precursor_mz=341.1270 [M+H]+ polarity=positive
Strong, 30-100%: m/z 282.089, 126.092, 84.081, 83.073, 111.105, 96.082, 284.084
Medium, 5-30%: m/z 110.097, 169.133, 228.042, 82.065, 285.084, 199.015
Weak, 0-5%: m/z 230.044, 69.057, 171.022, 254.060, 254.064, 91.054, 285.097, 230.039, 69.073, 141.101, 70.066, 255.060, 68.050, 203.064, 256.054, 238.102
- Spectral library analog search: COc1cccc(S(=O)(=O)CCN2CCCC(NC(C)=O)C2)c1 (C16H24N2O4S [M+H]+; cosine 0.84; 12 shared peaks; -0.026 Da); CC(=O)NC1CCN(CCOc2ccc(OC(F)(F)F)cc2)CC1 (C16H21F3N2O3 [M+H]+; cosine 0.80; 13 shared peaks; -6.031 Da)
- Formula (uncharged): C16H21ClN2O4
- Identify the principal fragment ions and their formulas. 282.089 C14H17ClNO3+; 126.092 C7H12NO+; 111.105 C7H13N+; 84.081 C5H10N+; 83.073 C5H9N+
- Proposed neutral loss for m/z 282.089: C2H5NO
- Tentative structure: CC(=O)NC1CCCN(CCOc2ccc(C(=O)O)cc2Cl)C1
- Which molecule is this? 3-chloro-4-[2-(3-acetamidopiperidin-1-yl)ethoxy]benzoic acid
- Instrument: Bruker timsTOF Pro 2
- Which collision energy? 40 eV
- CCS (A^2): 179.5
